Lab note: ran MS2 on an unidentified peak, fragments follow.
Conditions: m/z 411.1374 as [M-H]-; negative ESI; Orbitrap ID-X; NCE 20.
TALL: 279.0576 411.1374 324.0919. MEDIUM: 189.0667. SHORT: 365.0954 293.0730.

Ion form [M-H]-; neutral M computed as 411.1374 + 1.0073 = 412.1447.
Formula: C22H21FN2O5, +3.0 ppm, RDBE 13 (one of 91 candidates at 5 ppm).
Product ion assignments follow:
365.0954 C20H14FN2O4-, loss of ethanol (C2H6O)
324.0919 C18H13FN2O3-, loss of C4H7O2
293.0730 C17H10FN2O2-, loss of C5H10O3
279.0576 C16H8FN2O2-, loss of C6H12O3
Compound: ETHYL 2-{[2-(4-FLUOROPHENYL)-6-(2-METHOXYACETAMIDO)QUINOLIN-4-YL]OXY}ACETATE. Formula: C22H21FN2O5. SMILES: CCOC(=O)COc1cc(-c2ccc(F)cc2)nc2ccc(NC(=O)COC)cc12.
